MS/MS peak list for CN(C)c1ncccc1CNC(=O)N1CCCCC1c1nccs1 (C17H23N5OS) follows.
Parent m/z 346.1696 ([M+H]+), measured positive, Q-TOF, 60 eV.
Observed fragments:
strong (>30%): 135.092 [C8H11N2+] 92.050 [C6H6N+]
medium (5-30%): 108.081 94.066 [C6H8N+] 86.006 [C3H4NS+] 84.081 [C5H10N+]
weak (<5%): 119.061 [C7H7N2+] 118.065 [C8H8N+]
